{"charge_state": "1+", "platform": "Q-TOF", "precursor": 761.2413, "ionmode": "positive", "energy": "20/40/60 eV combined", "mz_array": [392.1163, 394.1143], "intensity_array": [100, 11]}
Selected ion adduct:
[2M+Na]+
Candidate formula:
C17H21ClFN3O3
What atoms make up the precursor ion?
C34H42Cl2F2N6NaO6+
